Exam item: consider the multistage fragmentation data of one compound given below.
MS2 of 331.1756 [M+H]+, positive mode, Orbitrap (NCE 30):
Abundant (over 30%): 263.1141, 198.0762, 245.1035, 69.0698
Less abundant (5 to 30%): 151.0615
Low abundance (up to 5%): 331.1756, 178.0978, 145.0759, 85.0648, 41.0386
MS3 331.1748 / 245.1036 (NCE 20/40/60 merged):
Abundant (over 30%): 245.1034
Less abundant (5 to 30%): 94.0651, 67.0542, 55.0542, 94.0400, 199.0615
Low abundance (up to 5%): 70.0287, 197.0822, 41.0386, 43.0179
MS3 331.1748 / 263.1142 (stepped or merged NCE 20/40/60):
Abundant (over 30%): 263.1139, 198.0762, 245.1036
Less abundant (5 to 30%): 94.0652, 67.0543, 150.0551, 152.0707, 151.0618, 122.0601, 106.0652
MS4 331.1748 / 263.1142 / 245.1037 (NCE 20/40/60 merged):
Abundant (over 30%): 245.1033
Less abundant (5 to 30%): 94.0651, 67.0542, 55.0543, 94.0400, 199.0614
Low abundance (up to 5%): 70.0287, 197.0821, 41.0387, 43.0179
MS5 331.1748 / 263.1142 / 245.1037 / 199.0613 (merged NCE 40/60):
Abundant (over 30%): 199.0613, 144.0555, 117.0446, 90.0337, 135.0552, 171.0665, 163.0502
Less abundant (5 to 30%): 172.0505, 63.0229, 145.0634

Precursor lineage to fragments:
C17H23N4O3+, minus C5H10O gives C12H13N4O2+
C17H23N4O3+, minus C5H8 gives C12H15N4O3+, minus H2O gives C12H13N4O2+, minus C2H6O gives C10H7N4O+
Formula	C17H22N4O3
Smiles	CC(C1CC1)n1nccc1NC(=O)c1coc(C2CCOCC2)n1
Name	N-[1-(1-cyclopropylethyl)-1H-pyrazol-5-yl]-2-(oxan-4-yl)-1,3-oxazole-4-carboxamide
